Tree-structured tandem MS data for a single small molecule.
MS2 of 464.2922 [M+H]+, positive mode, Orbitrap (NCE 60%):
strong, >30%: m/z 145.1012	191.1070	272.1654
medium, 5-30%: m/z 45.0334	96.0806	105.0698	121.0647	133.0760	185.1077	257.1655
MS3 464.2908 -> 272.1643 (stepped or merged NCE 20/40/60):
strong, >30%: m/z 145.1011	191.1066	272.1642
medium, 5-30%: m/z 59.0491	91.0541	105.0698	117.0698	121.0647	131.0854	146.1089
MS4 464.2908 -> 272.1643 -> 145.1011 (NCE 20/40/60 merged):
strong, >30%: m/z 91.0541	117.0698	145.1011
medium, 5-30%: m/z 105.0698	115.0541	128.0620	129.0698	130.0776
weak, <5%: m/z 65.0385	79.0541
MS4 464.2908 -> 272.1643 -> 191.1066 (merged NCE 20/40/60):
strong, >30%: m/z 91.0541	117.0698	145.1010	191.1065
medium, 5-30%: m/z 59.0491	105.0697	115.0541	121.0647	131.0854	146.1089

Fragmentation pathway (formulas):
C28H38N3O3+ -(C11H16N2O)-> C17H22NO2+ -(C6H9NO2)-> C11H13+
C28H38N3O3+ -(C11H16N2O)-> C17H22NO2+ -(C5H7N)-> C12H15O2+
1. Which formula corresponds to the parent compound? C28H37N3O3
2. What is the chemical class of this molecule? Organoheterocyclic compounds / Benzimidazoles
3. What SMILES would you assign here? CCOCCn1c(C2CCN(CCc3ccc(C(C)(C)C(=O)O)cc3)CC2)nc2ccccc21
4. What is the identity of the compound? Bilastine
